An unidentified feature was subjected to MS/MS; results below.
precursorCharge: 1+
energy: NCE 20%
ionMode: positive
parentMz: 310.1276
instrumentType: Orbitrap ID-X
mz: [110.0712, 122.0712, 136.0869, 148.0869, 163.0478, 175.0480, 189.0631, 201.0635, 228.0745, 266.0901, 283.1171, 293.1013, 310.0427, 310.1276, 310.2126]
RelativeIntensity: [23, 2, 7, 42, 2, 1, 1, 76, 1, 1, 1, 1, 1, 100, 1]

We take [M+H]+, so the intact neutral weighs 310.1276 - 1.0073 = 309.1203 Da.
The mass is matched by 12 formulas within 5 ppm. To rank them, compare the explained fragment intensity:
C14H14F3N5 +0.6 ppm, 100%
C11H15F4N5O -3.1 ppm, 98%
C9H20N5O5P +0.4 ppm, 73%
C9H20FN7S2 -0.8 ppm, 72%
Fragment-based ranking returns C14H14F3N5; error = +0.6 ppm, RDBE = 9.
Fragment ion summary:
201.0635 C9H8F3N2+, loss of C5H7N3
148.0869 C8H10N3+, loss of C6H5F3N2
136.0869 C7H10N3+, loss of C7H5F3N2
110.0712 C5H8N3+, loss of C9H7F3N2
Structural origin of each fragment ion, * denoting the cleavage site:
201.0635 *C1CN(c2cc(C(F)(F)F)ccn2)C1
110.0712 *Nc1cc(C)ncn1
Structure: Cc1cc(NC2CN(c3cc(C(F)(F)F)ccn3)C2)ncn1 (C14H14F3N5).
